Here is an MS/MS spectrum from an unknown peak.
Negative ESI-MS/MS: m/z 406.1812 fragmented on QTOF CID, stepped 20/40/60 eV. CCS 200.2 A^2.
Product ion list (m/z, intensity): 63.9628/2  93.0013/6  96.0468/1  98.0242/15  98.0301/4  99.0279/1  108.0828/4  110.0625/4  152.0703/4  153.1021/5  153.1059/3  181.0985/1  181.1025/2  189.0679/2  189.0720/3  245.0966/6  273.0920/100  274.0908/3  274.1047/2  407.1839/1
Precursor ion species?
[M-H]-
MS2 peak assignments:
245.0966 C10H17N2O3S-, 153.1021 C8H13N2O-, 108.0828 C7H10N-, 98.0242 C4H4NO2-, 93.0013 C2H5O2S-
Assign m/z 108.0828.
C7H10N-
Proposed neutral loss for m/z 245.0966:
C10H11NO
Formula:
C20H29N3O4S
What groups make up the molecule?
amide, lactam, sulfonamide, benzene ring, piperidine
2D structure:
CCc1ccccc1N1CC(C(=O)NC2CCN(S(=O)(=O)CC)CC2)CC1=O
